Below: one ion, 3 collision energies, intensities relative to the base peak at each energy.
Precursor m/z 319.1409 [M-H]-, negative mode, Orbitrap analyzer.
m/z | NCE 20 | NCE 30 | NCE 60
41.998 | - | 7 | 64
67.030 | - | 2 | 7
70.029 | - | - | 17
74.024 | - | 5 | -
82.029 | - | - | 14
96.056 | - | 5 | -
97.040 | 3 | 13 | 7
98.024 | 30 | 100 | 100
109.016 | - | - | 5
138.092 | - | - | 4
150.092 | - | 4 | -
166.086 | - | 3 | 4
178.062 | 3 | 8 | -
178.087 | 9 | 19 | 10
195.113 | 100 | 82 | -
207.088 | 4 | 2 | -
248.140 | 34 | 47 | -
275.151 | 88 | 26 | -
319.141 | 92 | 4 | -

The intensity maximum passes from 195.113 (C10H15N2O2-) at low energy to 98.024 (C4H4NO2-) at high energy.
1. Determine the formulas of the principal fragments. 275.151 C14H19N4O2-; 195.113 C10H15N2O2-; 178.087 C10H12NO2-; 98.024 C4H4NO2-; 97.040 C4H5N2O-; 82.029 C4H4NO-; 70.029 C3H4NO-; 41.998 CNO-
2. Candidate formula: C15H20N4O4
3. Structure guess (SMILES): n1cc(NC(=O)C2CC(=O)N(C3CCCC3)C2)cn1CC(=O)O
